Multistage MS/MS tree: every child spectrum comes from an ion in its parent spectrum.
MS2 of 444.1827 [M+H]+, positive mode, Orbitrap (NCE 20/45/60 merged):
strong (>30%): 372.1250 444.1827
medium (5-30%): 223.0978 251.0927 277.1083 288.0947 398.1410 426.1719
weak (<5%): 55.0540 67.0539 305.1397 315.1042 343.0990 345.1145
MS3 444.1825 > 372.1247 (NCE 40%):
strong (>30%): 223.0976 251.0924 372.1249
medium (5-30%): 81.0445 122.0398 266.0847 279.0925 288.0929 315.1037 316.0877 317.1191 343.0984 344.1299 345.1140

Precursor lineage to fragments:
C25H23FN5O2+ -(CH9FO2)-> C24H14N5+
1. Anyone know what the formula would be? C25H22FN5O2
2. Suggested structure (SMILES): C1(O)CCN(c2nccc3c(-c4ccc5c(c4)CC(=O)N5)c(-c4ccc(F)cc4)nn23)CC1
